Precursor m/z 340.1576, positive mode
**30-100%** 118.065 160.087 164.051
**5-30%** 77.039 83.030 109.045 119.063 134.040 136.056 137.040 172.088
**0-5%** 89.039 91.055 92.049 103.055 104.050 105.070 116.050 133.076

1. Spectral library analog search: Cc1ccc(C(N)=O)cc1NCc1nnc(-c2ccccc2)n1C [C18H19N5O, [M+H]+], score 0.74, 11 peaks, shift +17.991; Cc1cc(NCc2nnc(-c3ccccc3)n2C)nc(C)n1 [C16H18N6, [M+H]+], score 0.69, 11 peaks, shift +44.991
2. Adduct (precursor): [M+H]+
3. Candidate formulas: C18H18FN5O (+2.3 ppm), C14H27Cl2N3O2 (+6.8 ppm), C15H24F3NO2S (+6.9 ppm), C20H21NO4 (+9.6 ppm); 41 CHNOPSFCl formulas within 10 ppm
4. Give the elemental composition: C18H18FN5O
5. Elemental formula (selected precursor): C18H19FN5O+
6. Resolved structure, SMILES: Cc1cc(NCc2nnc(-c3ccccc3)n2C)c(C(N)=O)cc1F
7. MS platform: Bruker timsTOF Pro 2
8. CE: 60 eV
9. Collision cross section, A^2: 179.3
